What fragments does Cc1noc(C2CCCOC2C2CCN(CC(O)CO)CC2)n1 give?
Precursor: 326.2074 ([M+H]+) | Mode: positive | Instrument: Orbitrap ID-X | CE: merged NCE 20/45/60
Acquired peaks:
high (30-100%): 326.2076 [C16H28N3O4+]
mid (5-30%): 44.0495 [C2H6N+]; 70.0650 [C4H8N+]; 83.0239 [C3H3N2O+]; 96.0807 [C6H10N+]; 104.0704 [C4H10NO2+]; 108.0807 [C7H10N+]; 170.1175 [C9H16NO2+]; 270.1701
low (0-5%): 58.0650 [C3H8N+]; 79.0542 [C6H7+]; 264.1707 [C14H22N3O2+]
